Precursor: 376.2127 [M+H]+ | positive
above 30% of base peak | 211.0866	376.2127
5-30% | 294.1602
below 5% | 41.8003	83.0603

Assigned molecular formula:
C22H25N5O
Which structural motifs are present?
amide; nitrile; benzene ring; indole; piperidine; imidazole
Please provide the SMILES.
Cc1cncn1C1CCN(C(=O)c2cn(CCCC#N)c3ccccc23)CC1
Instrument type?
Orbitrap ID-X
Which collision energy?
20% (normalized)
